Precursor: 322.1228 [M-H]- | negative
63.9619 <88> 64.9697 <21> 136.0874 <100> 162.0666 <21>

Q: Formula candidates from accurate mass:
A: C15H21N3O3S (-0.9 ppm), C13H23FNO5P (+0.9 ppm), C13H15F2N7O (-1.7 ppm), C12H22FN3O4S (-4.4 ppm); 19 CHNOPSFCl formulas within 5 ppm
Q: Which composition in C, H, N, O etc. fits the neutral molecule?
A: C15H21N3O3S
Q: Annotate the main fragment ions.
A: 162.0666 C8H8N3O-; 136.0874 C7H10N3-; 64.9697 HO2S-; 63.9619 O2S-
Q: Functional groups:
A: amide, sulfone, pyrazole
Q: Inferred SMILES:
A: C1CC2(CCS1(=O)=O)CC2C(=O)Nc1n[nH]c(C2CC2)c1C
Q: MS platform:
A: Orbitrap ID-X
Q: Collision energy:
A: NCE 60%
